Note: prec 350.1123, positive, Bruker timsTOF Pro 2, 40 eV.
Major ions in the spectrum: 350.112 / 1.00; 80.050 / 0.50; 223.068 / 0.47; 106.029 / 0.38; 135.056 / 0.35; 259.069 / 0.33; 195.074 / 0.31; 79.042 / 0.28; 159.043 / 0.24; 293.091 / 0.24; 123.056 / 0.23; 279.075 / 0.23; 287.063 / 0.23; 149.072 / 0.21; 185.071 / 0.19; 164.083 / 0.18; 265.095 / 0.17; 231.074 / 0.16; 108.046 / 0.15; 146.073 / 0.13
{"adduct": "[M+H]+", "neutral_mass": "349.1038", "precursor_ion": "C17H15F3N3O2+", "fragments": "293.091 C15H12F3N2O+; 259.069 C11H10F3N2O2+; 223.068 C11H9F2N2O+; 159.043 C8H6F3+; 135.056 C7H7N2O+; 106.029 C6H4NO+; 80.050 C5H6N+; 79.042 C5H5N+", "formula": "C17H14F3N3O2", "rdbe": "11", "groups": "amide; lactam; benzene ring; pyridine; piperazine; trifluoromethyl", "smiles": "O=C1NCCN(C(=O)c2ccncc2)C1c1ccccc1C(F)(F)F"}
